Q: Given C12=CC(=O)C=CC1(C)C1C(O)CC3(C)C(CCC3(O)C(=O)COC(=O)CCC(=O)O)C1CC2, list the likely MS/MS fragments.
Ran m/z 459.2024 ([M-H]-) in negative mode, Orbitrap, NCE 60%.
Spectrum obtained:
MEDIUM: 107.0501 [C7H7O-] / 121.0657 [C8H9O-] / 159.0448 [C10H7O2-] / 159.0811 [C11H11O-] / 173.0603 [C11H9O2-] / 267.1380 [C18H19O2-] / 311.1643 [C20H23O3-] | TALL: 125.0606 [C7H9O2-] / 172.0526 [C11H8O2-] / 187.0759 [C12H11O2-] / 280.1095 [C18H16O3-] / 295.1329 [C19H19O3-]
